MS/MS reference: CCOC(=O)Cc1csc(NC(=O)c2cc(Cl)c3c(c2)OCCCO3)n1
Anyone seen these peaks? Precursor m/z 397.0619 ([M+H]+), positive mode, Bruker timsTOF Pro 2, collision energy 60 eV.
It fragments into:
```
211.016 (97) [C10H8ClO3+]
182.985 (100) [C8H4ClO3+]
170.985 (94) [C7H4ClO3+]
154.990 (77) [C7H4ClO2+]
99.000 (39) [C5H4Cl+]
```
Collision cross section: 198.5
